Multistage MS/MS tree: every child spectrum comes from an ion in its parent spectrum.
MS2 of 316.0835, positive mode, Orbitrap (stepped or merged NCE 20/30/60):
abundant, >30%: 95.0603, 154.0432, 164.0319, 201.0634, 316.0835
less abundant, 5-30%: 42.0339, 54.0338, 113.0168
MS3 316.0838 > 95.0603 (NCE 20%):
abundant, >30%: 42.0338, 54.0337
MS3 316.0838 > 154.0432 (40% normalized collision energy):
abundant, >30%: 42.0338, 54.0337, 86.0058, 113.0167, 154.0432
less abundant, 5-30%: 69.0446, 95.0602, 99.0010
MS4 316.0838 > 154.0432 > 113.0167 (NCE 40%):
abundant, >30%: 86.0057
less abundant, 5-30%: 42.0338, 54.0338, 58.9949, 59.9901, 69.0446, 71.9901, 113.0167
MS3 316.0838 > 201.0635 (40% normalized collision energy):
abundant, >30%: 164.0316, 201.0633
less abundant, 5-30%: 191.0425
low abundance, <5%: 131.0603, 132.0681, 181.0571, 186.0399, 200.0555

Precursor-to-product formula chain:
C12H13F3N5S+ -(C7H6F3N3S)-> C5H7N2+
C12H13F3N5S+ -(C6H5F3N2)-> C6H8N3S+ -(C2H3N)-> C4H5N2S+
C12H13F3N5S+ -(C3H5N3S)-> C9H8F3N2+
1. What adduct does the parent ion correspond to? [M+H]+
2. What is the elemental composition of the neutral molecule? C12H12F3N5S
3. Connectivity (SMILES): Cc1nnc(N2CC(Nc3ccc(C(F)(F)F)cn3)C2)s1
4. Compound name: N-[1-(5-Methyl-1,3,4-thiadiazol-2-yl)azetidin-3-yl]-5-(trifluoromethyl)pyridin-2-amine
